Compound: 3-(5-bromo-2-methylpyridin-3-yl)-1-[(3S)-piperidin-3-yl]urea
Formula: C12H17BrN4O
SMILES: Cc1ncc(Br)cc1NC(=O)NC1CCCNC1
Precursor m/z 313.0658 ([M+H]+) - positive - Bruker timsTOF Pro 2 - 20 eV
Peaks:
strong (>30%): 84.0813 [C5H10N+] 101.1080 [C5H13N2+] 313.0661 [C12H18BrN4O+]
medium (5-30%): 212.9661 [C7H6BrN2O+]
weak (<5%): 127.0879 [C6H11N2O+] 186.9865 [C6H8BrN2+]
